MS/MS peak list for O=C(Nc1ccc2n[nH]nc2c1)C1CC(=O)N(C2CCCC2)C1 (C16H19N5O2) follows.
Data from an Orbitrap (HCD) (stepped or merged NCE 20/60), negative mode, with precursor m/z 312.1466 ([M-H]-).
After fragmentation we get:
Major (over 30%):
312.1459 [C16H18N5O2-]
Moderate (5 to 30%):
64.0188 [C4H2N-]; 104.0377 [C6H4N2-]; 105.0454 [C6H5N2-]; 131.0247; 132.0438 [C6H4N4-]; 133.0516 [C6H5N4-]
Minor (up to 5%):
41.9981 [CNO-]; 88.0188; 184.0150
